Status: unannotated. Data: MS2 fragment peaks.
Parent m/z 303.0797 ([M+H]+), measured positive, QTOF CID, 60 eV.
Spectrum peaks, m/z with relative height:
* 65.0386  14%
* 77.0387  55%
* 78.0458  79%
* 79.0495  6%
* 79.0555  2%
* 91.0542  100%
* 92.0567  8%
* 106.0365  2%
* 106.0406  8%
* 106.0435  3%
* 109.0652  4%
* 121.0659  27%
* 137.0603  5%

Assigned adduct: [M+H]+. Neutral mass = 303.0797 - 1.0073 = 302.0724 Da.
Elemental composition C15H14N2O3S (-0.3 ppm, RDBE 10), picked from 60 formulas within 10 ppm.
Fragments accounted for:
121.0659 C8H9O+, loss of C7H6N2O2S
109.0652 C7H9O+, loss of C8H6N2O2S
106.0406 C7H6O+, loss of C8H9N2O2S
91.0542 C7H7+, loss of C8H8N2O3S
78.0458 C6H6+, loss of C9H9N2O3S
77.0387 C6H5+, loss of C9H10N2O3S; phenyl
Fragment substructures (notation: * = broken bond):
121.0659 *c1ccc(OC)cc1C
91.0542 *c1ccc(*)c(C)c1
Structure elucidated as COc1ccc(S(=O)(=O)n2cnc3ccccc32)c(C)c1; its formula is C15H14N2O3S.
